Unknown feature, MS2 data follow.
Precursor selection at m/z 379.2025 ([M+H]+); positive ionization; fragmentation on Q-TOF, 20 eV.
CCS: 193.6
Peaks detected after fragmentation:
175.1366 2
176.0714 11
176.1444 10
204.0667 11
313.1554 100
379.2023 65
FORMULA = C23H26N2O3
SMILES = CC(C)c1ccc2c(c1)CCCN2C(=O)CN1C(=O)C2C3C=CC(C3)C2C1=O
